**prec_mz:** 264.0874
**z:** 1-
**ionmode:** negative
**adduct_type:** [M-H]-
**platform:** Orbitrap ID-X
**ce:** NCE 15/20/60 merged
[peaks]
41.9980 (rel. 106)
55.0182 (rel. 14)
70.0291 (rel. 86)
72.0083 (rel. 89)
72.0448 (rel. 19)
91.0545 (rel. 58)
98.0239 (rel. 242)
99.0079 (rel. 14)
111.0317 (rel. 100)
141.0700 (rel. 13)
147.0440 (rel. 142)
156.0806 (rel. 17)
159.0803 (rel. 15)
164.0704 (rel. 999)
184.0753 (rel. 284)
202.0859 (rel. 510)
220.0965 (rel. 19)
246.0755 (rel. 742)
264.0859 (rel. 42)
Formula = C13H15NO5
Smiles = O=C(O)CCC(=O)NC(Cc1ccccc1)C(=O)O
